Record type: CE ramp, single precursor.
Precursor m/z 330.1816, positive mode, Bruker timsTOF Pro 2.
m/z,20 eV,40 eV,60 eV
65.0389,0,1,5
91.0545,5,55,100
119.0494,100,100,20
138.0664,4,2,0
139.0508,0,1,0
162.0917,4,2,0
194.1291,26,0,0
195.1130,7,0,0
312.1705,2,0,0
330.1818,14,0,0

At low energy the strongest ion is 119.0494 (C8H7O+), but at high energy 91.0545 (C7H7+) outgrows it.
- What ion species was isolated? [M+H]+
- What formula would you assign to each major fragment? 194.1291 C10H16N3O+; 119.0494 C8H7O+; 91.0545 C7H7+
- Anyone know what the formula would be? C18H23N3O3
- Candidate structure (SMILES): CCC(C)c1cc(C(=O)NCCNC(=O)c2cccc(C)c2)on1
- Proposed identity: N-(2-{[3-(butan-2-yl)-1,2-oxazol-5-yl]formamido}ethyl)-3-methylbenzamide
